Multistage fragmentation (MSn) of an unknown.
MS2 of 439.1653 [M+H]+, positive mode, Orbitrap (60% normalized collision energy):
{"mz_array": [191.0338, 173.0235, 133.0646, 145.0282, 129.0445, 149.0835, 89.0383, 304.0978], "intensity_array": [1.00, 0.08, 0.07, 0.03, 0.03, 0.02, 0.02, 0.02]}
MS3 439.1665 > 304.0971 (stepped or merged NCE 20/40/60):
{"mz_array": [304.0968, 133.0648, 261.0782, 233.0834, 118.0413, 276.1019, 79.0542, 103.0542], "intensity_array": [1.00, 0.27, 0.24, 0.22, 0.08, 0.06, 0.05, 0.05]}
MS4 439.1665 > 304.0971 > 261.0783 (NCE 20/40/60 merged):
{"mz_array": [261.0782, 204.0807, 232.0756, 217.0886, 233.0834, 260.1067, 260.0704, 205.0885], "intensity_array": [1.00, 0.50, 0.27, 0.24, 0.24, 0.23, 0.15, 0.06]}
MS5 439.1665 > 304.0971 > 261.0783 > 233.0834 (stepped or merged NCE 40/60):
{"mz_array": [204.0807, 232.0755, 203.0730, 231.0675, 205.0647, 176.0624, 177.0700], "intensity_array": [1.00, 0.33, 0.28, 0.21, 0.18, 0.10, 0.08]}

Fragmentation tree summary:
C27H23N2O4+ -(C8H9NO)-> C19H14NO3+ -(C2H3O)-> C17H11NO2+ -(CO)-> C16H11NO+
What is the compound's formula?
C27H22N2O4
Structure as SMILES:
COc1ccc(C(CNC(=O)c2cc3ccccc3oc2=O)c2c[nH]c3ccccc23)cc1
